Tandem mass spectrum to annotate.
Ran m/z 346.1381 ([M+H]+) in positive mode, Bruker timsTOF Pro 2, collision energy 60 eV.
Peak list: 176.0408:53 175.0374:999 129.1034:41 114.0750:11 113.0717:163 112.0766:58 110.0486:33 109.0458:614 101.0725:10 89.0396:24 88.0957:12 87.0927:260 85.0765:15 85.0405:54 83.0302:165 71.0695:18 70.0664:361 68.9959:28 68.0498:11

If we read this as [M+H]+, the neutral should be 346.1381 - 1.0073 = 345.1308 Da.
formula_candidates=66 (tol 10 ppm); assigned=C15H18F3N3O3; error=+2.3 ppm; rdbe=7
Candidate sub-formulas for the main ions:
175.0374 C8H6F3O+, loss of C7H13N3O2
113.0717 C5H9N2O+, loss of C10H10F3NO2
112.0766 C6H10NO+, loss of C9H9F3N2O2
87.0927 C4H11N2+, loss of C11H8F3NO3
70.0664 C4H8N+, loss of C11H11F3N2O3; pyrrolinium (proline/pyrrolidine immonium)
Cleavage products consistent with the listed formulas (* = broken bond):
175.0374 *Cc1cccc(OC(F)(F)F)c1
112.0766 *C1CCN(C(C)=O)C1
87.0927 *NC1CCN(*)C1
70.0664 *C1CCN(*)C1
The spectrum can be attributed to 3-[(3R)-1-acetylpyrrolidin-3-yl]-1-{[3-(trifluoromethoxy)phenyl]methyl}urea, C15H18F3N3O3, CC(=O)N1CCC(NC(=O)NCc2cccc(OC(F)(F)F)c2)C1.
